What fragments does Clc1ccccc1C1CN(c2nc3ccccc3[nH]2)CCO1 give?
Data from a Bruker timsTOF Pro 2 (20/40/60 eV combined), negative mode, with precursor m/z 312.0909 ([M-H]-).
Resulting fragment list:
117.0453=7
131.0502=15
132.0569=14
133.0405=8
142.0408=5
144.0563=5
146.0723=6
153.0109=17
156.0564=2
157.0639=2
158.0722=61
172.0878=16
176.0831=3
200.0830=6
230.0723=3
258.1040=8
266.0498=4
282.0825=2
294.0814=8
312.0909=100
Ion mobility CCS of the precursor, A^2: 176.2
